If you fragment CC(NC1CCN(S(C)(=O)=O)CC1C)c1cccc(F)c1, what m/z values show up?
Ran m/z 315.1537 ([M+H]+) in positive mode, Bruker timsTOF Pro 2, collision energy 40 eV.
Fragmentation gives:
mz_array = [176.0752,123.0614,108.0127,103.0552,98.0973,96.0816,82.0655,77.0393,69.0703]
intensity_array = [20,100,4,57,18,11,2,9,6]
CCS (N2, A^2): 167.2
